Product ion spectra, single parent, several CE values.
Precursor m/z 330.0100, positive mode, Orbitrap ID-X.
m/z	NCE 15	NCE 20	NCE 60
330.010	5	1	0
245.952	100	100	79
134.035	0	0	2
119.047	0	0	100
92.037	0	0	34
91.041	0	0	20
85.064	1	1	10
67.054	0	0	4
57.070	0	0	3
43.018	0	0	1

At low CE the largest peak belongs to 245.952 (C6H5IN3+); by high CE, 119.047 (C6H5N3+) is largest.
adduct	[M+H]+
formula	C11H12IN3O
smiles	Ic1nn(C2CCCCO2)c2cccnc12
